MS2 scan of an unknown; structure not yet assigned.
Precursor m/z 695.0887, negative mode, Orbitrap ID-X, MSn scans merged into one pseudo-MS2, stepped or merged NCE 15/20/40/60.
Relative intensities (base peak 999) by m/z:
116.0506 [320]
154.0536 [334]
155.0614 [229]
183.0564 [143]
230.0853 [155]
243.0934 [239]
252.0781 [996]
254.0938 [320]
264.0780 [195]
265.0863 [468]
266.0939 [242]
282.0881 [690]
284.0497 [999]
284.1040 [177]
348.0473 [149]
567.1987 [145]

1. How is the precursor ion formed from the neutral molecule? [M-H]-
2. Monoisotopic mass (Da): 696.0953
3. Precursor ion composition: C30H27N6O6S4-
4. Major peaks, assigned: 266.0939 C15H12N3O2-; 264.0780 C15H10N3O2-; 254.0938 C14H12N3O2-; 243.0934 C17H11N2-; 116.0506 C8H6N-
5. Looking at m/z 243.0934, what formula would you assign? C17H11N2-
6. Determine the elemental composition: C30H28N6O6S4
7. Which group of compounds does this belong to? Indoles and derivatives
8. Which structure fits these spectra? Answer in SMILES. CN1C(=O)C23CC4(C56CC78SSC(CO)(C(=O)N7C5Nc5ccccc56)N(C)C8=O)c5ccccc5NC4N2C(=O)C1(CO)SS3
9. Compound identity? Chaetocin
10. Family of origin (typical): Chaetomiaceae
